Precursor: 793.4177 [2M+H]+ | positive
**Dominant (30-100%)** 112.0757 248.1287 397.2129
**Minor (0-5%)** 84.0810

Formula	C23H28N2O4
Rdbe	11
Smiles	c1cc(OCC(=O)N2CCCC2)c(OC)cc1CNC1c2ccccc2CC1O
Instrument	Bruker timsTOF Pro 2
Collision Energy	stepped 20/40/60 eV
Ccs	278.9
